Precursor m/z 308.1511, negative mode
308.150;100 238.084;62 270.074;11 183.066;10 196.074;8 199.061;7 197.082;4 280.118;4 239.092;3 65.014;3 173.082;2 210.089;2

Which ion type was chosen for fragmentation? [M-H]-
Possible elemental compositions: C13H24FNO6 (-1.3 ppm), C9H20F5N5O (-1.4 ppm), C17H19N5O (-1.9 ppm), C9H21ClFN9 (-2.8 ppm), C14H25F2NO2S (+3.1 ppm); 10 CHNOPSFCl formulas within 5 ppm
Deduce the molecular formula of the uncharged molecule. C17H19N5O
Which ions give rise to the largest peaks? 238.084 C13H10N4O-; 199.061 C10H7N4O-; 197.082 C11H9N4-; 196.074 C11H8N4-; 183.066 C10H7N4-
Which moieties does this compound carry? tertiary amine, benzene ring, pyrrolidine, pyrimidine
Canonical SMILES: Cc1cccc(-c2nc3nc(CN4CCCC4)cc(=O)n3[nH]2)c1
What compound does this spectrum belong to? 2-(3-METHYLPHENYL)-5-[(PYRROLIDIN-1-YL)METHYL]-4H,7H-[1,2,4]TRIAZOLO[1,5-A]PYRIMIDIN-7-ONE
Which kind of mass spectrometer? Orbitrap ID-X
CE: stepped or merged NCE 20/45/60
